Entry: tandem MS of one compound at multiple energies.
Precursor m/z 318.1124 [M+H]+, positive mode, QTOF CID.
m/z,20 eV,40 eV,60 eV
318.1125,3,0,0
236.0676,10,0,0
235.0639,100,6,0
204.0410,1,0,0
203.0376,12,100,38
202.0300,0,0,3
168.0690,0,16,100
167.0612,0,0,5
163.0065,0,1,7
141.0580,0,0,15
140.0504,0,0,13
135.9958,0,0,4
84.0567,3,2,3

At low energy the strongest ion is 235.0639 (C12H12ClN2O+), but at high energy 168.0690 (C11H8N2+) outgrows it.
formula: C15H16ClN5O
smiles: COC1CC(c2nncn2C)N(c2ccc(C#N)c(Cl)c2)C1
